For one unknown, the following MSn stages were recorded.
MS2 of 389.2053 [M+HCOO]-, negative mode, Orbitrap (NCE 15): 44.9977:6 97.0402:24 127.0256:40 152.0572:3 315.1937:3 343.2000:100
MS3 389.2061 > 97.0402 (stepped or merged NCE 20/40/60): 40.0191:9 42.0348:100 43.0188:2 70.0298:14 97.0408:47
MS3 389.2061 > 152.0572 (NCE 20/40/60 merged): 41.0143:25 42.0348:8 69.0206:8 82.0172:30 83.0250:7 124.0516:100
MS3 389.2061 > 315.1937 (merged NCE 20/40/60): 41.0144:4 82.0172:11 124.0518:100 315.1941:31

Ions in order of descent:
C17H25N8O3- -(C12H19N3O2)-> C5H6N5O-
Predicted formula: C16H24N8O. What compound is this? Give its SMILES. Cc1nc(C2CCN(C)CC2)c2n1CCN(C(=O)Cn1cnnn1)C2.
